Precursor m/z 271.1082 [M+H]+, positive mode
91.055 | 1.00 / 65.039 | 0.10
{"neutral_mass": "270.1004", "formula": "C15H14N2O3", "diagnostic_ions": "91.055 = benzyl/tropylium", "rdbe": "10", "smiles": "CC(=Cc1cccc(OCC(=O)O)c1)c1cnccn1", "instrument": "Bruker timsTOF Pro 2", "collision_energy": "60 eV", "ccs": "168.1"}
